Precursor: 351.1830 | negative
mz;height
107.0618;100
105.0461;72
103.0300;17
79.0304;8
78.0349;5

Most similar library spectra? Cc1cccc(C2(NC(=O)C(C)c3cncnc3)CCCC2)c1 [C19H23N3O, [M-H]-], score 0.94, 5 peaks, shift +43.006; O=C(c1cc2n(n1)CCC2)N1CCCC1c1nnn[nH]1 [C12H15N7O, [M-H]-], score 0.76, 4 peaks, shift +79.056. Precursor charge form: [M-H]-. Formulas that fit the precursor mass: C20H24N4O2 (+1.0 ppm), C13H21FN10O (+5.4 ppm), C14H29ClN4O4 (+7.2 ppm), C17H28N4O2S (-8.6 ppm); 40 CHNOPSFCl formulas within 10 ppm. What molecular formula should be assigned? C20H24N4O2. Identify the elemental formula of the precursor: C20H23N4O2-. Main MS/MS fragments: 107.0618 C6H7N2-, 105.0461 C6H5N2-, 103.0300 C6H3N2-, 79.0304 C4H3N2-, 78.0349 C5H4N-. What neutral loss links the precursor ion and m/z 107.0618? C14H16N2O2. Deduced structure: Cc1ccc(C(=O)N2CCC(NC(=O)C(C)c3cncnc3)CC2)cc1. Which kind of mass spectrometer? Bruker timsTOF Pro 2. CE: 60 eV. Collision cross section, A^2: 195.5.
